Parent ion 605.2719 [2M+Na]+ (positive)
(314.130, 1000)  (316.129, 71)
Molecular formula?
C15H21N3OS
Instrument:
Bruker timsTOF Pro 2
Which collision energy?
stepped 20/40/60 eV
CCS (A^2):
245.2
